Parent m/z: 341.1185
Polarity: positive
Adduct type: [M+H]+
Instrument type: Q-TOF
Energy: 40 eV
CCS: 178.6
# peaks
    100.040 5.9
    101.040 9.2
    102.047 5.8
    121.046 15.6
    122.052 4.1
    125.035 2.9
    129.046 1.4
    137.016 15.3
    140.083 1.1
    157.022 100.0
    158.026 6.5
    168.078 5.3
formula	C15H18ClFN4O2
smiles	CC(NC(=O)CCc1nc(N(C)C)no1)c1ccc(F)cc1Cl
